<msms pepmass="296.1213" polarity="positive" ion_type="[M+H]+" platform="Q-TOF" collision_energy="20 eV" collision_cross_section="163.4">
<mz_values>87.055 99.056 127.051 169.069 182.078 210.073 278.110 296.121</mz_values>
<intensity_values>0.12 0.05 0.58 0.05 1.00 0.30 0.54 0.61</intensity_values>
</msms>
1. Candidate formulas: C14H15F2N3O2 (+2.7 ppm), C7H12F3N9O (+7.9 ppm), C11H19F2N3O2S (-8.7 ppm); 28 CHNOPSFCl formulas within 10 ppm
2. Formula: C14H15F2N3O2
3. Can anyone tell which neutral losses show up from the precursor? H2O (water) to 278.110
4. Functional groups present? amide; imide; aniline nitrogen; urea; benzene ring; aryl fluoride
5. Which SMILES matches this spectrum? O=C(CN1CCCc2cc(F)c(F)cc21)N1CCNC1=O
